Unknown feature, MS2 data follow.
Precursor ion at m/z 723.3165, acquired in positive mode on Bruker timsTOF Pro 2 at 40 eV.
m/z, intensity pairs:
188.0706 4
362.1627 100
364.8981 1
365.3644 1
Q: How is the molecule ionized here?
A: [2M+H]+
Q: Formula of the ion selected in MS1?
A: C40H39N10O4+
Q: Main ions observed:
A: 362.1627 C20H20N5O2+, 188.0706 C11H10NO2+
Q: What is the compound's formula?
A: C20H19N5O2
Q: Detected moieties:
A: amide; lactam; benzene ring
Q: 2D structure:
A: n1c(C)n[nH]c1-c1ccc(NC(=O)c2ccc3c(c2)C(C)(C)C(=O)N3)cc1
